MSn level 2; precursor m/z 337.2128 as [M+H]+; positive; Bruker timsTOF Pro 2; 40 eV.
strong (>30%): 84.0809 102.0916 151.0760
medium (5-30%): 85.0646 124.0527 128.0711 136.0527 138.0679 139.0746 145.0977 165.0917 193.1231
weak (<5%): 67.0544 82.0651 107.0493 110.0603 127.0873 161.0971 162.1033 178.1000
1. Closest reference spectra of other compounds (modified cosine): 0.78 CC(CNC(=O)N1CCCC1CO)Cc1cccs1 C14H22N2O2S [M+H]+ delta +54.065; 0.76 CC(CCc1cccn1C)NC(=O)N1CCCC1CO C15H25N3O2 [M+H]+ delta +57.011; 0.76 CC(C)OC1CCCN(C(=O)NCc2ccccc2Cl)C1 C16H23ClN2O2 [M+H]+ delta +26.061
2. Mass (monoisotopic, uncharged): 336.2049
3. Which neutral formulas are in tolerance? C18H28N2O4 (+1.8 ppm), C17H33ClO4 (-3.6 ppm), C13H29ClN6O2 (+4.4 ppm); 24 CHNOPSFCl formulas within 10 ppm
4. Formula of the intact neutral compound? C18H28N2O4
5. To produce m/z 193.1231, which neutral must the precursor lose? C6H12N2O2
6. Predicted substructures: alcohol; methoxy; urea; benzene ring; piperidine
7. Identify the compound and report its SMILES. COc1ccc(C(C)(C)CNC(=O)N2CCCC(O)C2)cc1OC
